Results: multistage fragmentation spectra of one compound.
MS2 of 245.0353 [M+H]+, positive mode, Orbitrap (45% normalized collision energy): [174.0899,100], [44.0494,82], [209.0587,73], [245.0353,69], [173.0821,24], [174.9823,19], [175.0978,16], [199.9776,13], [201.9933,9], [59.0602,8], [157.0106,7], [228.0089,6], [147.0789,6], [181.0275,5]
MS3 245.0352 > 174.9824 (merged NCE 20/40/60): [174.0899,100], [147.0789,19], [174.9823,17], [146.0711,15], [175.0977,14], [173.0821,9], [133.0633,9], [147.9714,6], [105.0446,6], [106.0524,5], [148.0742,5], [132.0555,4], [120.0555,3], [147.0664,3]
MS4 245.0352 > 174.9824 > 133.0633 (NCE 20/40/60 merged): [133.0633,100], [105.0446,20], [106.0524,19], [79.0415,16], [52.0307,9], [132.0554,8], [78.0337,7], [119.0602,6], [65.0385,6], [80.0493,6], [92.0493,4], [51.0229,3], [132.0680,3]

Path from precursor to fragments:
C9H11Cl2N4+ -(C3H6N2)-> C6H5Cl2N2+
FORMULA: C9H10Cl2N4
CLASS: Benzenoids > Benzene and substituted derivatives > Halobenzenes
NAME: apraclonidine
SMILES: Nc1cc(Cl)c(NC2=NCCN2)c(Cl)c1
